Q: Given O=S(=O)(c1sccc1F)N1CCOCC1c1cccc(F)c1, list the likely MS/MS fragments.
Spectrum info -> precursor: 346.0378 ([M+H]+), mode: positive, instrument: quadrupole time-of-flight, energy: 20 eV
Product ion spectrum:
mz,intensity,formula
181.0904,100,
207.9902,77,C6H7FNO2S2+
164.9481,20,
164.0876,12,C10H11FN+
150.0722,12,
209.9850,11,
346.0379,8,C14H14F2NO3S2+
209.0237,3,
Collision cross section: 167.1
